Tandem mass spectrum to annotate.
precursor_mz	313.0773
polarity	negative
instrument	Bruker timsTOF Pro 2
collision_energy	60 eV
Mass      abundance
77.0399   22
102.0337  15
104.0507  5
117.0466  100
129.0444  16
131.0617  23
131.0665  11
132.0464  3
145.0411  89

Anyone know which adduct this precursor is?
[M-H]-
Composition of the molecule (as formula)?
C15H14N4O2S
Any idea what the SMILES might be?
Cc1csc(CNC(=O)Cn2c(=O)cnc3ccccc32)n1
